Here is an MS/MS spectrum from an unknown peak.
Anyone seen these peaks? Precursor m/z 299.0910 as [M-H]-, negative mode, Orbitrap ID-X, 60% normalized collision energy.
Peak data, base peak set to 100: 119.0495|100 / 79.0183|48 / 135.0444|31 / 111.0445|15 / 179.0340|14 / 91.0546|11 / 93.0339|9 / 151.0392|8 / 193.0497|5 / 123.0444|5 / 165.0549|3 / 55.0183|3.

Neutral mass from [M-H]-: 299.0910 + 1.0073 = 300.0983 Da.
Of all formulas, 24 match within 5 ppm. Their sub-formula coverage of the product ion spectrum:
C10H13FN6O4 +0.2 ppm, 100%
C11H17N4O4P -1.6 ppm, 100%
C17H16O5 -5.0 ppm, 100%
Coverage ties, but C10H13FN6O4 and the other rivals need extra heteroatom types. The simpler C17H16O5 is right (-5.0 ppm; RDBE 10).
Fragment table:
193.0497 C10H9O4-, loss of C7H6O
179.0340 C9H7O4-, loss of C8H8O
151.0392 C8H7O3-, loss of C9H8O2
135.0444 C8H7O2-, loss of C9H8O3
123.0444 C7H7O2-, loss of C10H8O3
119.0495 C8H7O-, loss of C9H8O4
111.0445 C6H7O2-, loss of C11H8O3
93.0339 C6H5O-, loss of C11H10O4
91.0546 C7H7-, loss of C10H8O5
Parts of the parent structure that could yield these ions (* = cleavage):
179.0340 *Oc1c(C)c(O)c(C)c(O)c1C(*)=O
151.0392 *Oc1c(*)c(O)c(C)c(O)c1C
123.0444 *OC(*)c1ccc(O)cc1
119.0495 *CC(*)c1ccc(O)cc1
NP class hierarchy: Shikimates and Phenylpropanoids / Flavonoids / Flavanones
Result: Farrerol | C17H16O5 | Cc1c(O)c(C)c2c(c1O)C(=O)CC(c1ccc(O)cc1)O2
